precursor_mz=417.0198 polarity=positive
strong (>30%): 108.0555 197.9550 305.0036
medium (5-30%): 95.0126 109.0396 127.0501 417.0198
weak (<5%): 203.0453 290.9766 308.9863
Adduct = [M+H]+
Formula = C17H13BrN4O4
Precursor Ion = C17H14BrN4O4+
Smiles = Cc1cc(C(=O)NN=Cc2cc(Br)ccc2OC(=O)c2ccco2)n[nH]1
Instrument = Orbitrap ID-X
Collision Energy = NCE 15%
